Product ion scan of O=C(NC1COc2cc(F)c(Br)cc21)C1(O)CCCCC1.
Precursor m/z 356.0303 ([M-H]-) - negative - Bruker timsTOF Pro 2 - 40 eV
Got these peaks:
229.9624 <100>;
202.9515 <48>;
188.9359 <41>;
214.9520 <35>;
78.9191 <28>;
201.9436 <10>;
230.9457 <4>;
356.0326 <3>;
239.9470 <3>;
97.0662 <2>
